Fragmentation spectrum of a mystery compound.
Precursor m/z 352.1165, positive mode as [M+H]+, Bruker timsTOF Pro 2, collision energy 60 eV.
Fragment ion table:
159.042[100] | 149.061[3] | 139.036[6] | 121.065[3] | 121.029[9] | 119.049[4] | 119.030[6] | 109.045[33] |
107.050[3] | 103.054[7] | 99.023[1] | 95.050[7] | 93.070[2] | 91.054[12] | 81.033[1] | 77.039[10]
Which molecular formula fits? C18H16F3NO3
Best-matching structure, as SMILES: O=C(Cc1cccc(C(F)(F)F)c1)NCC1COc2ccccc2O1
